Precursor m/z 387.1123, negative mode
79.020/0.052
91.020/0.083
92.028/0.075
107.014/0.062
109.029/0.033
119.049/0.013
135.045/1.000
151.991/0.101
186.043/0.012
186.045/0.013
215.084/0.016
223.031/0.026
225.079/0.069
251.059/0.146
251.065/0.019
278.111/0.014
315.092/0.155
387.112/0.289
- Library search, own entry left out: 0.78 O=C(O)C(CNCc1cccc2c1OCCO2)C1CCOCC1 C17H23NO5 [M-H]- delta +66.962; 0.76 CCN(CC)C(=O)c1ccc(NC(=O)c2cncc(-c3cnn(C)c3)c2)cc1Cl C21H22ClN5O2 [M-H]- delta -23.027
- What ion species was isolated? [M-H]-
- Give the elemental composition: C20H21ClN2O4
- In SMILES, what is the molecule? CCN(CC)C(=O)c1ccc(NC(=O)c2cccc3c2OCCO3)cc1Cl
- Instrument: Bruker timsTOF Pro 2
- Energy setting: 40 eV
- CCS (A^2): 201.7
